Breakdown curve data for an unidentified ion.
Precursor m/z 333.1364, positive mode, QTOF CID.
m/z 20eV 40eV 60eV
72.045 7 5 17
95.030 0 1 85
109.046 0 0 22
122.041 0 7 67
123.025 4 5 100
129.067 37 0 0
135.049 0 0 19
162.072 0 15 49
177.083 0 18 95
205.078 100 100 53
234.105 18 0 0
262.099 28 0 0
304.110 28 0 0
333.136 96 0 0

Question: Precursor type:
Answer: [M+H]+
Question: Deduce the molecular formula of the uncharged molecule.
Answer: C16H17FN4O3
Question: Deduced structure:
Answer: CC1(c2nnc(-c3cccc(F)c3)o2)CN(C(=O)C2(O)CNC2)C1
